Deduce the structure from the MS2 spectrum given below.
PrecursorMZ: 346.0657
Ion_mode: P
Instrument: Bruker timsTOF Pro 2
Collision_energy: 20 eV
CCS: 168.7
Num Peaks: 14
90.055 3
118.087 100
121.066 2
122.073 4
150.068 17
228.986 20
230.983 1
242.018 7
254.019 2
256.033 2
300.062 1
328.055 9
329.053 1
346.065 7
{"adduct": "[M+H]+", "precursor_ion": "C14H21BrNO4+", "fragments": "328.055 C14H19BrNO3+, 242.018 C10H13BrNO+, 228.986 C9H10BrO2+, 150.068 C9H10O2+, 118.087 C5H12NO2+", "neutral_losses": "H2O (water) to 328.055", "formula": "C14H20BrNO4", "name": "N-[1-(2-bromo-5-methoxyphenyl)-2-hydroxyethyl]-2-ethoxy-N-methylacetamide", "smiles": "CCOCC(=O)N(C)C(CO)c1cc(OC)ccc1Br"}
